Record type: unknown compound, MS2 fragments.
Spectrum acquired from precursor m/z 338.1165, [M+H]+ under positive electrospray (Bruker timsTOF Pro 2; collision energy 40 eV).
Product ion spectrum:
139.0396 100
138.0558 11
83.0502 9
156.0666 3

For [M+H]+ the neutral molecule weighs 338.1165 - 1.0073 = 337.1092.
The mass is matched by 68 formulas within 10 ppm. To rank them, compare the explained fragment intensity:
C15H19N3O4S -1.2 ppm, 100%
C13H13F2N7O2 -1.9 ppm, 100%
C12H17F2N3O6 +2.0 ppm, 100%
C17H20ClNO4 +3.4 ppm, 100%
Fragment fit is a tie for C17H20ClNO4 and C15H19N3O4S. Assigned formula C17H20ClNO4 (+3.4 ppm, RDBE 8).
Subformula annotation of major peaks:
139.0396 C7H7O3+, loss of C10H14ClNO
138.0558 C7H8NO2+, loss of C10H13ClO2
83.0502 C5H7O+, loss of C12H14ClNO3
Candidate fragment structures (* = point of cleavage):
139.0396 *C(=O)c1oc(CO)cc1C
83.0502 *c1cc(C)c(*)o1
Formula C17H20ClNO4 - structure CCC(CNC(=O)c1oc(CO)cc1C)Oc1ccccc1Cl.
